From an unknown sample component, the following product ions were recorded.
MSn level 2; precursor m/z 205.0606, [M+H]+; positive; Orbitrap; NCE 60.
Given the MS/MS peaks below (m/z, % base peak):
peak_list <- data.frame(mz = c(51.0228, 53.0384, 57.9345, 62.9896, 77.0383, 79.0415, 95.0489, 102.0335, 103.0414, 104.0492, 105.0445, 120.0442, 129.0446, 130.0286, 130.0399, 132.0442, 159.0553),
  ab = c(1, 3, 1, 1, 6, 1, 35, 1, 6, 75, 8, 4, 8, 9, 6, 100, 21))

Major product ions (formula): 159.0553 C9H7N2O+; 130.0286 C8H4NO+; 129.0446 C8H5N2+. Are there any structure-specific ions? 77.0383 = phenyl. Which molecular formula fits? C10H8N2O3. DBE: 8. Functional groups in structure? carboxylic acid, benzene ring. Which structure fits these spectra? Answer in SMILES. O=C(O)Cn1ncc2ccccc2c1=O.
